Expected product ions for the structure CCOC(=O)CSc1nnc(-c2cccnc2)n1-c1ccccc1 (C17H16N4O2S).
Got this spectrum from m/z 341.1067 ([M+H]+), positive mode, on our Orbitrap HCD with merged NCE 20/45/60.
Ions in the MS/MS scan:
m/z: 104.049 | I: 15
m/z: 105.044 | I: 45
m/z: 106.028 | I: 18
m/z: 108.044 | I: 7
m/z: 132.055 | I: 33
m/z: 180.022 | I: 17
m/z: 181.076 | I: 11
m/z: 220.041 | I: 14
m/z: 253.054 | I: 45 [C13H9N4S+]
m/z: 295.065 | I: 13 [C15H11N4OS+]
m/z: 313.075 | I: 32 [C15H13N4O2S+]
m/z: 341.106 | I: 100 [C17H17N4O2S+]
